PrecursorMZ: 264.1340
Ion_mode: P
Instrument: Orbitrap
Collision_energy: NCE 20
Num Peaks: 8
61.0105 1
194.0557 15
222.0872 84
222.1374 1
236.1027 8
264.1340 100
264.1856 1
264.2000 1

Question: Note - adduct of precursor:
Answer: [M+H]+
Question: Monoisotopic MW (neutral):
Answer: 263.1270
Question: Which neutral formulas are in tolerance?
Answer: C11H19F2N3S (-0.2 ppm), C13H17N3O3 (-1.0 ppm), C8H18ClN7O (+2.2 ppm), C7H18N7O2P (+2.9 ppm), C8H17F4N3O2 (+3.9 ppm)
Question: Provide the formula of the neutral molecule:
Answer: C13H17N3O3
Question: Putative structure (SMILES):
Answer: CCOC(=O)c1cc(=O)[nH]c2c1c(C)nn2C(C)C
